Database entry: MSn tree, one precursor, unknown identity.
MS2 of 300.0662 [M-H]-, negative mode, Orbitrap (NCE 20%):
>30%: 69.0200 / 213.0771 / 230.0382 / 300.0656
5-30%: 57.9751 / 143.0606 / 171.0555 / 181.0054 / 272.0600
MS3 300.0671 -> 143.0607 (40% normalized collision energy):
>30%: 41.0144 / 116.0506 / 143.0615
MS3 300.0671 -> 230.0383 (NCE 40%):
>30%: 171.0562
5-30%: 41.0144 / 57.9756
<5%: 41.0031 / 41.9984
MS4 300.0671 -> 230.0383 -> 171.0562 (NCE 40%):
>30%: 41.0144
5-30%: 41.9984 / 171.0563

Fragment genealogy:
C12H10N7OS- -(CH2N4)-> C11H8N3OS- -(CHNS)-> C10H7N2O-
Neutral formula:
C12H11N7OS
Which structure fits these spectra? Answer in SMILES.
c1(CC(C(=O)Nc2nncs2)n2cnnn2)ccccc1
